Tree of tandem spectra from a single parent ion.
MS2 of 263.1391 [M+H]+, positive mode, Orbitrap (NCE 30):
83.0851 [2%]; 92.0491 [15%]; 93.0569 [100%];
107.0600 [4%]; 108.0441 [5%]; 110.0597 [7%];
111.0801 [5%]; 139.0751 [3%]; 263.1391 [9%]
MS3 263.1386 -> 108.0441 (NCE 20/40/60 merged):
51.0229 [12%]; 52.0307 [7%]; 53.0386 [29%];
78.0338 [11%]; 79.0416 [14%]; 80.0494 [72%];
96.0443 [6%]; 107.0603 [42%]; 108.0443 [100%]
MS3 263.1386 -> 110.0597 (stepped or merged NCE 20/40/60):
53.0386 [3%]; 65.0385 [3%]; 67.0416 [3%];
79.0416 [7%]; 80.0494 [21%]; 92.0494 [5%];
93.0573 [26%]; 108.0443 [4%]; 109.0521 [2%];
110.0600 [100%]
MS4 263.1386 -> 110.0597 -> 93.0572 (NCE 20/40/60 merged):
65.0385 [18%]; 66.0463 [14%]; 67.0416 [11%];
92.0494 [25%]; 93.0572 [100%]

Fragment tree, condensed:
C14H19N2O3+ -(C8H13NO2)-> C6H6NO+
C14H19N2O3+ -(C8H11NO2)-> C6H8NO+ -(HO)-> C6H7N+
1. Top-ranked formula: C14H18N2O3
2. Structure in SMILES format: O=C(NOCc1cccnc1)C12CCCC1OCC2
